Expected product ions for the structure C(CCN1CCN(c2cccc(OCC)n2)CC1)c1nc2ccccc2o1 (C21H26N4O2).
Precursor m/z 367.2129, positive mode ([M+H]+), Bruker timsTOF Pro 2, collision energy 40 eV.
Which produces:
132.046,4%
137.072,62%
160.076,100%
163.088,11%
165.103,19%
191.119,3%
203.119,12%
